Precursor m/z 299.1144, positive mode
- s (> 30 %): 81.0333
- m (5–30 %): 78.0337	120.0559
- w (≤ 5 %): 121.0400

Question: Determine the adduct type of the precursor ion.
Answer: [M+H]+
Question: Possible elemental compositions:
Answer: C15H14N4O3 (+1.8 ppm), C11H19FO8 (+2.4 ppm), C15H17ClF2N2 (+7.7 ppm); 38 CHNOPSFCl formulas within 10 ppm
Question: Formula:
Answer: C15H14N4O3
Question: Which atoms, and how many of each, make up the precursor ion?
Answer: C15H15N4O3+
Question: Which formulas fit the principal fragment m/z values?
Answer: 120.0559 C6H6N3+; 81.0333 C5H5O+; 78.0337 C5H4N+
Question: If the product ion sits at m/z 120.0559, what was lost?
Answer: C9H9NO3
Question: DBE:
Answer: 11
Question: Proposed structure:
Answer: O=C(CCc1nc(-c2ccccn2)no1)NCc1ccco1
Question: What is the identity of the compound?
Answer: N-[(furan-2-yl)methyl]-3-[3-(pyridin-2-yl)-1,2,4-oxadiazol-5-yl]propanamide
Question: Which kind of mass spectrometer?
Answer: Bruker timsTOF Pro 2
Question: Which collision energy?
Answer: 60 eV
Question: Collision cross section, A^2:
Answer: 169.1
